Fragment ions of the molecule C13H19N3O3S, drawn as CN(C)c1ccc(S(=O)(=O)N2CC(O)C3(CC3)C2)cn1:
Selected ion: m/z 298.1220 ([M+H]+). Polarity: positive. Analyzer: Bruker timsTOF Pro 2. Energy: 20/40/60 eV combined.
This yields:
298.1239 999 C13H20N3O3S+
214.0653 37 C8H12N3O2S+
187.0542 157 C7H11N2O2S+
185.0389 37 C7H9N2O2S+
139.0874 216
137.0717 33
122.0847 315 C7H10N2+
121.0766 160 C7H9N2+
112.0765 24 C6H10NO+
108.0688 49 C6H8N2+
107.0612 51 C6H7N2+
94.0660 59 C6H8N+
82.0660 21 C5H8N+
80.0504 35 C5H6N+
